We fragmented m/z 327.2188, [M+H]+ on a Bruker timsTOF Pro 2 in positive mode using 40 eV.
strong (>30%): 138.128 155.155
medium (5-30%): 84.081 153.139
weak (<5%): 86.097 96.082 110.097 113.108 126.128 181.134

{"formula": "C19H26N4O", "smiles": "O=C(NCCc1cccc(C#N)c1)N1CC2CCCN2CC1CC", "name": "N-[2-(3-cyanophenyl)ethyl]-3-ethyl-octahydropyrrolo[1,2-a]pyrazine-2-carboxamide"}
